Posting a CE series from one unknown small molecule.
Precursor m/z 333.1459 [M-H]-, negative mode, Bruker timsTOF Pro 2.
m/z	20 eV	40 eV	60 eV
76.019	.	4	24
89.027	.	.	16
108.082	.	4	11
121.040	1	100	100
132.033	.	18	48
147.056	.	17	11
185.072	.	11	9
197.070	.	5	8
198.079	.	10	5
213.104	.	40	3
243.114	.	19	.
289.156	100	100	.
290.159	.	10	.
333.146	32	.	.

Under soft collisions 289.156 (C16H21N2O3-) leads; under hard collisions 121.040 (C6H5N2O-) leads.
FRAGMENTS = 289.156 C16H21N2O3-; 243.114 C14H15N2O2-; 213.104 C13H13N2O-; 185.072 C11H9N2O-; 147.056 C8H7N2O-; 132.033 C7H4N2O-; 121.040 C6H5N2O-; 108.082 C7H10N-
FORMULA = C17H22N2O5
SMILES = CCOC1CC(NC(=O)c2ccc(C(=O)O)cn2)C12CCOCC2
NAME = 6-{[(1R,3R)-3-ethoxy-7-oxaspiro[3.5]nonan-1-yl]carbamoyl}pyridine-3-carboxylic acid
